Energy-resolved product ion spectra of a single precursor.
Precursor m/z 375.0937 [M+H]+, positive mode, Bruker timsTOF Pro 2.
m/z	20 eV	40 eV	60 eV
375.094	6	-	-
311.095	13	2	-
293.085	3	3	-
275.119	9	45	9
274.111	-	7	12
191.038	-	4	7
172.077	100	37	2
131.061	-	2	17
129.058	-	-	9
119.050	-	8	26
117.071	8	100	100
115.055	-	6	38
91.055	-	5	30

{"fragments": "311.095 C18H16ClN2O+, 275.119 C18H15N2O+, 172.077 C11H10NO+, 91.055 C7H7+", "formula": "C19H19ClN2O2S", "smiles": "Cc1ccc(-c2cnc(CNc3cc(CS(C)=O)ccc3Cl)o2)cc1"}
